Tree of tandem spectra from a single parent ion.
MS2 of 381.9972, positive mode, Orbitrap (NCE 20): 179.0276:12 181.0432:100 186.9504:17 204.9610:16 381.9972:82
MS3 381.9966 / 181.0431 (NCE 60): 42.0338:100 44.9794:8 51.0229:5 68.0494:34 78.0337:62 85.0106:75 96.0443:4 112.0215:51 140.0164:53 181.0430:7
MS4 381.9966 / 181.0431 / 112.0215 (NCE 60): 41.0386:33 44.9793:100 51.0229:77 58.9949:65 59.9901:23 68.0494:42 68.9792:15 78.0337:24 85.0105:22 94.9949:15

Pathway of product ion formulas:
C13H13BrN5O2S+, minus C5H4BrN3O gives C8H9N2OS+
1. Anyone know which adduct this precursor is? [M+H]+
2. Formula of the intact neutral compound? C13H12BrN5O2S
3. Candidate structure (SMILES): Cc1cc2c(=O)n(NC(=O)c3nn(C)cc3Br)c(C)nc2s1
